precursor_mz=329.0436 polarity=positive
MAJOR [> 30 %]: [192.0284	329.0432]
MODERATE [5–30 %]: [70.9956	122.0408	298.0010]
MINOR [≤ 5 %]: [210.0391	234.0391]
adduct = [M+H]+
formula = C13H13FN2O3S2
precursor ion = C13H14FN2O3S2+
neutral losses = CH5N (methylamine) to 298.0010
name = 2-{[2-(2-fluorophenyl)-1,3-thiazol-4-yl]methanesulfonyl}-N-methylacetamide
smiles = CNC(=O)CS(=O)(=O)Cc1csc(-c2ccccc2F)n1
instrument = Bruker timsTOF Pro 2
collision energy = 20/40/60 eV combined
